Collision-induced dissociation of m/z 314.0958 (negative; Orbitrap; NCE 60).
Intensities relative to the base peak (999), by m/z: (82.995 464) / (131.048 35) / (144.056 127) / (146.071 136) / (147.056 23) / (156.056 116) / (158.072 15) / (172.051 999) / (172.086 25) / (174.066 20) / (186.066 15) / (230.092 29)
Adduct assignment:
[M-H]-
Neutral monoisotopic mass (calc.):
315.1041
Looking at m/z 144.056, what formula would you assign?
C8H6N3-
Which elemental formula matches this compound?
C16H17N3O2S
Which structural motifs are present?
ketone, alcohol, aniline nitrogen, benzene ring, thiophene, imidazole
Structure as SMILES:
O=C(Cn1c(NCCCO)nc2ccccc21)c1cccs1
